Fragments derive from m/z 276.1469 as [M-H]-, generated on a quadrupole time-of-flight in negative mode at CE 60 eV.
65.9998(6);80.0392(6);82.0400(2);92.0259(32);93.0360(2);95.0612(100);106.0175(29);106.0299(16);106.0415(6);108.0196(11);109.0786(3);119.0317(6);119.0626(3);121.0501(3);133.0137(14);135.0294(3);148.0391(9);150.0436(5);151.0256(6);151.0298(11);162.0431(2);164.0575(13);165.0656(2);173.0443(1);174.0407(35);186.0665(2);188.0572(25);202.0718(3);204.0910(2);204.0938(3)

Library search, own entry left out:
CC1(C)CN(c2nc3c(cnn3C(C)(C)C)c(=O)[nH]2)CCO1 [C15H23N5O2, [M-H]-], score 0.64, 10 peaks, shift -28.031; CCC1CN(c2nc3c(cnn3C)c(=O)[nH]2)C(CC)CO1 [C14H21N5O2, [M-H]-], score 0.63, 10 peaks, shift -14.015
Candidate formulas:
C13H19N5O2 (+1.1 ppm), C13H27NOS2 (+2.8 ppm), C12H24ClN3O2 (-5.5 ppm), C12H23NO6 (+5.9 ppm); 9 CHNOPSFCl formulas within 10 ppm
State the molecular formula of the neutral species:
C13H19N5O2
Translate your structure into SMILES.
C1(CC)CN(c2nc(=O)c3cn[nH]c3[nH]2)CC(CC)O1
Name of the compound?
6-(2,6-diethylmorpholin-4-yl)-1H,4H,7H-pyrazolo[3,4-d]pyrimidin-4-one
